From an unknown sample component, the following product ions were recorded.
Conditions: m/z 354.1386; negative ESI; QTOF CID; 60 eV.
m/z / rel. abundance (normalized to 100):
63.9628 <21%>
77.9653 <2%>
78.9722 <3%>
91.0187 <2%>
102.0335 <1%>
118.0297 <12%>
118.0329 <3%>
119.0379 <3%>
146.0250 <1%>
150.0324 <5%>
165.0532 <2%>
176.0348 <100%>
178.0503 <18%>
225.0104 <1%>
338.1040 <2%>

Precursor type [M-H]-; M(neutral) = 354.1386 + 1.0073 = 355.1459 Da.
Candidates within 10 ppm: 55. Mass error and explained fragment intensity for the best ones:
C16H23FN3O3P -0.6 ppm, 80%
C15H19F2N5O3 +0.8 ppm, 78%
C17H23ClFN3O2 -1.1 ppm, 80%
C17H25NO5S +1.5 ppm, 94%
C15H27F2NO2S2 +2.1 ppm, 81%
C17H25NO5S (+1.5 ppm, RDBE 6) gives the best fit to the product ions.
Explained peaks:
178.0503 C9H8NO3-, loss of C8H16O2S
176.0348 C9H6NO3-, loss of C8H18O2S
150.0324 C8H6O3-, loss of C9H18NO2S
78.9722 HNO2S-, loss of C17H23O3
63.9628 O2S-, loss of C17H24NO3
Parts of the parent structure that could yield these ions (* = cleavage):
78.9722 *NS(*)(=O)=O
Identified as COC(=O)c1cc(CNS(=O)(=O)CC2CCCCC2)ccc1OC (molecular formula C17H25NO5S).
